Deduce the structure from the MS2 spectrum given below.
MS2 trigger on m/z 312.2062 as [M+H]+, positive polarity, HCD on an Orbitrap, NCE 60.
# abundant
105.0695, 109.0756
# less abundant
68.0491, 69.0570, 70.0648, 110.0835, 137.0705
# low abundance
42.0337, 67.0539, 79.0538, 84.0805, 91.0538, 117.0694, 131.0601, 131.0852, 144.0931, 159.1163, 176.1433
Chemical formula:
C19H25N3O
Structure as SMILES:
c1(C)[nH]nc(C)c1CC(=O)N1CCCC1Cc1ccccc1C
